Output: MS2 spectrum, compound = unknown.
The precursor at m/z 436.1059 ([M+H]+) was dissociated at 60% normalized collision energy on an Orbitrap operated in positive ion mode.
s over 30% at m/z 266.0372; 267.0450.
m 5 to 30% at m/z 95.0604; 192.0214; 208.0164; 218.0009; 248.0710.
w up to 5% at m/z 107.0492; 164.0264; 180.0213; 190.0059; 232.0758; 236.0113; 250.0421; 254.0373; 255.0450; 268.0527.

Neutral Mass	435.0986
Precursor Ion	C23H19ClN3O4+
Fragments	266.0372 C16H9ClNO+; 192.0214 C10H7ClNO+; 95.0604 C5H7N2+
Formula	C23H18ClN3O4
Rdbe	16
Class	Hydroxyquinolines
Groups	carboxylic acid, phenol, aniline nitrogen, benzene ring, pyridine, aryl chloride
Smiles	O=C(O)COc1ccccc1C(Nc1ccccn1)c1cc(Cl)c2cccnc2c1O
Name	Mcl1-IN-1
